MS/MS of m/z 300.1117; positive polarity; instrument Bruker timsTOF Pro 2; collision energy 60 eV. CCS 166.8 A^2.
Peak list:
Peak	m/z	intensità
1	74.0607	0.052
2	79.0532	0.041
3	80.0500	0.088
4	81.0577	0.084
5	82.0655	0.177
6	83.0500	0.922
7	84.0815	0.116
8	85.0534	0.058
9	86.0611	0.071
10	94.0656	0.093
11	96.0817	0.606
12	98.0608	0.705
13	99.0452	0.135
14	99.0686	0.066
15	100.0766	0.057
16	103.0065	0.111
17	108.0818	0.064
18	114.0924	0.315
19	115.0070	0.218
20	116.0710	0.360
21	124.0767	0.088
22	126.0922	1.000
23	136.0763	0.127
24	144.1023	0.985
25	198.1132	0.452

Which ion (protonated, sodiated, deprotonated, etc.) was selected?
[M+H]+
Formula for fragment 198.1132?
C10H16NO3+
Neutral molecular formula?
C13H18ClN3O3
double_bond_equivalents:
6
Structure, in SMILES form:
O=C(CCn1cc(Cl)cn1)N1CCOCC12CCOC2
